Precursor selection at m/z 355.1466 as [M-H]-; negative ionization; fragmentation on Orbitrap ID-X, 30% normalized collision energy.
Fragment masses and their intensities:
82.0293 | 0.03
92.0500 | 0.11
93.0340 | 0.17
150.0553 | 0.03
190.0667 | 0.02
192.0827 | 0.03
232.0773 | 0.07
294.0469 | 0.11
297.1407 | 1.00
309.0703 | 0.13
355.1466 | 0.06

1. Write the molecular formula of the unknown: C20H21FN2O3
2. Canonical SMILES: O=C(COc1ccccc1)NCC1CC(=O)N(Cc2ccc(F)cc2)C1
